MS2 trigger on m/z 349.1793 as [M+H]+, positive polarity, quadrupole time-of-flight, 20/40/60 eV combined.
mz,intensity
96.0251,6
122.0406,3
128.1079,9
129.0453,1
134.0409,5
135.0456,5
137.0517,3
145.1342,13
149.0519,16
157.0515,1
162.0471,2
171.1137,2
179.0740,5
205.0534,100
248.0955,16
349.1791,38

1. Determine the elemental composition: C16H21FN6O2
2. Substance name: 3-[1-(3-fluoropyridin-2-yl)-1H-pyrazol-3-yl]-1-[2-(2-methylmorpholin-4-yl)ethyl]urea
3. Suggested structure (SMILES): CC1CN(CCNC(=O)Nc2ccn(-c3ncccc3F)n2)CCO1
